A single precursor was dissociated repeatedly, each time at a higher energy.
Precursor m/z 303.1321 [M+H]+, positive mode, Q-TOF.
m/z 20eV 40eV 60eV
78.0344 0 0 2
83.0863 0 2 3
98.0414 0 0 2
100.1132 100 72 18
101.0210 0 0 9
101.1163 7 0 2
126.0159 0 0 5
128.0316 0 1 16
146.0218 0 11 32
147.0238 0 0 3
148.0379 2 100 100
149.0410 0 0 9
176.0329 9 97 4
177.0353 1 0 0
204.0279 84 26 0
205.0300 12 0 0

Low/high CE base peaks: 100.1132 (C6H14N+) / 148.0379 (C6H5F3N+).
Fragments	204.0279 C8H5F3NO2+, 176.0329 C7H5F3NO+, 148.0379 C6H5F3N+, 146.0218 C6H3F3N+, 100.1132 C6H14N+
Formula	C14H17F3N2O2
Smiles	CC1CCCN(C(=O)Cn2cc(C(F)(F)F)ccc2=O)C1
Name	1-[2-(3-methylpiperidin-1-yl)-2-oxoethyl]-5-(trifluoromethyl)-1,2-dihydropyridin-2-one
